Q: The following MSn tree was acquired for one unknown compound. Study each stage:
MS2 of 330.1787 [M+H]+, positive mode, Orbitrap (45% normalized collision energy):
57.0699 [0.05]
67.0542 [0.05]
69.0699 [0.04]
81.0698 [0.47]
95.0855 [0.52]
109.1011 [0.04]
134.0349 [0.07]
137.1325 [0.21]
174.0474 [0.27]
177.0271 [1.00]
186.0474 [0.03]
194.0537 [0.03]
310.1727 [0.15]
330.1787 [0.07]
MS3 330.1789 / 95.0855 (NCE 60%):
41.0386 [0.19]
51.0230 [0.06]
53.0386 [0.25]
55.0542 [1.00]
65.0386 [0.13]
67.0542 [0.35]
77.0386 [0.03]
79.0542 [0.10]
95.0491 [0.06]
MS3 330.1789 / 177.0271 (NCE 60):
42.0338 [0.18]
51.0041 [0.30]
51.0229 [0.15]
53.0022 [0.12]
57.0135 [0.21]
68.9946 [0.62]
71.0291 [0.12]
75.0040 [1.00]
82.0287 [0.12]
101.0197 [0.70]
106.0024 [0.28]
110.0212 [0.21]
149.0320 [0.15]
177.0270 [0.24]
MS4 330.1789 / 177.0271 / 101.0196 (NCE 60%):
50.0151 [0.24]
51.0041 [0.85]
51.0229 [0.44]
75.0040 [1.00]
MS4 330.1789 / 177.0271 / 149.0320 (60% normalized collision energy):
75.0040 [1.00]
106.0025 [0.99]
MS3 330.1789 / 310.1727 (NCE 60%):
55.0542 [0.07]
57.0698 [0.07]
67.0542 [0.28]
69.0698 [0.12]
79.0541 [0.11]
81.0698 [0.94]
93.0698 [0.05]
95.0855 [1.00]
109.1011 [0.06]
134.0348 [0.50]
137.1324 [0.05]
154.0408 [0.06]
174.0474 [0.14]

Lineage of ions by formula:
C16H23F3N3O+, minus C9H12F3N3O gives C7H11+
C16H23F3N3O+, minus C10H19N gives C6H4F3N2O+, minus CO gives C5H4F3N2+
C16H23F3N3O+, minus FH gives C16H22F2N3O+
Q: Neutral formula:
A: C16H22F3N3O
Q: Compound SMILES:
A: Cn1ncc(C(=O)N2CC3(C)CC2CC(C)(C)C3)c1C(F)(F)F
